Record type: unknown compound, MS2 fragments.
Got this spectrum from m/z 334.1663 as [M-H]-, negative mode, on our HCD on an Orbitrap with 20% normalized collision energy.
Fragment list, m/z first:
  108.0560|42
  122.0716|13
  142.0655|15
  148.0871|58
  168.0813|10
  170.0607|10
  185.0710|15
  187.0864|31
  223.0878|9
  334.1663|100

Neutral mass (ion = [M-H]-): 334.1663 + 1.0073 = 335.1736 Da.
14 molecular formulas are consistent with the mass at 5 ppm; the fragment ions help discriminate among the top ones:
C14H21F4N5 +0.8 ppm, 71%
C11H25N7O3S -1.1 ppm, 81%
C19H21N5O -3.1 ppm, 95%
C11H23ClFN9 -3.9 ppm, 93%
Given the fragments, C19H21N5O is the most plausible formula (-3.1 ppm; RDBE 12).
Main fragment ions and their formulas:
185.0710 C11H9N2O-, loss of C8H11N3
170.0607 C11H8NO-, loss of C8H12N4
148.0871 C8H10N3-, loss of C11H10N2O
142.0655 C10H8N-, loss of C9H12N4O
122.0716 C6H8N3-, loss of C13H12N2O
108.0560 C5H6N3-, loss of C14H14N2O
Rough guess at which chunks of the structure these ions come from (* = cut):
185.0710 *N(C)C(=O)Cc1c[nH]c2ccccc12
148.0871 *C1CN(c2ccc(C)nn2)C1
108.0560 *N(*)c1ccc(C)nn1
We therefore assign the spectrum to Cc1ccc(N2CC(N(C)C(=O)Cc3c[nH]c4ccccc34)C2)nn1, a compound of formula C19H21N5O.
